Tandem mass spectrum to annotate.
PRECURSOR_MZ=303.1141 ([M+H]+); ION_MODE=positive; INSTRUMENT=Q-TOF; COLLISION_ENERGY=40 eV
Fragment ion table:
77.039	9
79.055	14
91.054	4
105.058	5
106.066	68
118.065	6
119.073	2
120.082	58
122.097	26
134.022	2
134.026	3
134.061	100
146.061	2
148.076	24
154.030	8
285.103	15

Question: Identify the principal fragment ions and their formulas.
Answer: 285.103 C16H14FN2O2+; 154.030 C7H5FNO2+; 118.065 C8H8N+; 91.054 C7H7+; 79.055 C6H7+; 77.039 C6H5+
Question: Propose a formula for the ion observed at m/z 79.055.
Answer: C6H7+
Question: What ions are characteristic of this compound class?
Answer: 77.039 = phenyl
Question: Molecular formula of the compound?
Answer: C16H15FN2O3
Question: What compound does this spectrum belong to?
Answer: 5-[3-(dimethylamino)benzamido]-2-fluorobenzoic acid
Question: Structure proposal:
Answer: CN(C)c1cccc(C(=O)Nc2ccc(F)c(C(=O)O)c2)c1
